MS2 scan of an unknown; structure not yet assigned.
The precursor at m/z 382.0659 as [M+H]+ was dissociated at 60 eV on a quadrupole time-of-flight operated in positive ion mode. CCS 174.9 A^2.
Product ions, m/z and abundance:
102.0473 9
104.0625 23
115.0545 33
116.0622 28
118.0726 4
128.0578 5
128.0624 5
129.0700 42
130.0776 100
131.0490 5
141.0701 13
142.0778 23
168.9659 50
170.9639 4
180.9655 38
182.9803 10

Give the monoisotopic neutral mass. 381.0576. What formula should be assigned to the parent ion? C17H21BrNO4+. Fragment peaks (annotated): 182.9803 C8H8Br+, 180.9655 C8H6Br+, 168.9659 C7H6Br+, 142.0778 C11H10+, 141.0701 C11H9+, 130.0776 C10H10+, 129.0700 C10H9+. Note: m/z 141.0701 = C11H9+. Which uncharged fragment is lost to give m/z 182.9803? C9H13NO4. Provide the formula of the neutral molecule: C17H20BrNO4. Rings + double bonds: 8. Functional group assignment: carboxylic acid; amide; benzene ring; pyrrolidine; aryl bromide. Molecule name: 1-[4-(3-bromophenyl)oxane-4-carbonyl]pyrrolidine-3-carboxylic acid. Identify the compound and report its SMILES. O=C(O)C1CCN(C(=O)C2(c3cccc(Br)c3)CCOCC2)C1.
